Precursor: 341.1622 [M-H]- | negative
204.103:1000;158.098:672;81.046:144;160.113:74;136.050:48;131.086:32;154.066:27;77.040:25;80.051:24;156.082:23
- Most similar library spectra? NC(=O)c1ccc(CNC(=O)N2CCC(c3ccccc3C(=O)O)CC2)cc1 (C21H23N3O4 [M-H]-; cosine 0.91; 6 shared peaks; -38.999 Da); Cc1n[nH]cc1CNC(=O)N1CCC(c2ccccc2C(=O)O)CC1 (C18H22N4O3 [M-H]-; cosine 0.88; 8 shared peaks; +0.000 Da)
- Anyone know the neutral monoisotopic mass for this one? 342.1692
- Which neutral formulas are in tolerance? C18H22N4O3 (+0.8 ppm), C13H25F3N4OS (-1.9 ppm), C11H27FN6OS2 (+6.7 ppm), C15H26N4O3S (-9.0 ppm); 49 CHNOPSFCl formulas within 10 ppm
- Assigned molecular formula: C18H22N4O3
- MS2 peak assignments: 204.103 C12H14NO2-; 160.113 C11H14N-; 158.098 C11H12N-; 136.050 C6H6N3O-; 81.046 C4H5N2-
- Elucidated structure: Cn1cc(CNC(=O)N2CCC(c3ccccc3C(=O)O)CC2)cn1
- Instrument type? Bruker timsTOF Pro 2
- CE: 40 eV
- CCS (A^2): 178.9
